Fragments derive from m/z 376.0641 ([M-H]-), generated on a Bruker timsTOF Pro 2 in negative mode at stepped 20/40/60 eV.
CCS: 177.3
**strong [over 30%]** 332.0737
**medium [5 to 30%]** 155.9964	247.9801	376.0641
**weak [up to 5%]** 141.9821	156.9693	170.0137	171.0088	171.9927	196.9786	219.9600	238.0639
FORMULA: C15H20ClNO6S
GROUPS: carboxylic acid, methoxy, sulfonamide, benzene ring, piperidine, aryl chloride
SMILES: COc1cc(Cl)c(S(=O)(=O)N2CCCCC2CC(=O)O)cc1OC
